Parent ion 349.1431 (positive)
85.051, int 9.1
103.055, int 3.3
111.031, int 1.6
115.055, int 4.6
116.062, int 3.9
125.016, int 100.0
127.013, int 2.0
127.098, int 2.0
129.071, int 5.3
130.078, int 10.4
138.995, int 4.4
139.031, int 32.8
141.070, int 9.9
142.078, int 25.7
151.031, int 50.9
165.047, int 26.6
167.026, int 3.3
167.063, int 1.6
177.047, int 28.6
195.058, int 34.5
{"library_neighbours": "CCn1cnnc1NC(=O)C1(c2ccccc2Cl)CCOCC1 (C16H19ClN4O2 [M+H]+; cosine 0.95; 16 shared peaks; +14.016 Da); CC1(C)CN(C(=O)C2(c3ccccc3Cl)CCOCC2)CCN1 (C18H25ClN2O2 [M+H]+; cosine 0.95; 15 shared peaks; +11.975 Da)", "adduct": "[M+H]+", "candidate_formulas": "C17H21ClN4O2 (+1.5 ppm), C19H21FO5 (-4.2 ppm), C10H18ClFN10O (+5.9 ppm), C14H25ClN4O2S (-8.2 ppm); 82 CHNOPSFCl formulas within 10 ppm", "formula": "C17H21ClN4O2", "fragments": "195.058 C11H12ClO+, 151.031 C9H8Cl+, 125.016 C7H6Cl+", "groups": "amide, benzene ring, aryl chloride", "name": "4-(2-chlorophenyl)-N-[1-(propan-2-yl)-1H-1,2,4-triazol-5-yl]oxane-4-carboxamide", "smiles": "CC(C)n1ncnc1NC(=O)C1(c2ccccc2Cl)CCOCC1", "instrument": "Bruker timsTOF Pro 2", "collision_energy": "40 eV", "ccs": "176.8"}
